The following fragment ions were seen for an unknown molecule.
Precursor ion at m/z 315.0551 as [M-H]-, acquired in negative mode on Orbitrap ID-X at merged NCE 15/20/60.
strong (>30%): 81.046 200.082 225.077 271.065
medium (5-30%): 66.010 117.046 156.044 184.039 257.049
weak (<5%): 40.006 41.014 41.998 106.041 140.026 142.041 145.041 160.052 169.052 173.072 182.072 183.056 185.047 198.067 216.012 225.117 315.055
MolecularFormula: C14H12N4O3S
Connectivity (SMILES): C=CCn1c(=O)c2ccccc2n2c(SCC(=O)O)nnc12
Name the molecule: [(4-allyl-5-oxo-4,5-dihydro[1,2,4]triazolo[4,3-a]quinazolin-1-yl)thio]acetic acid
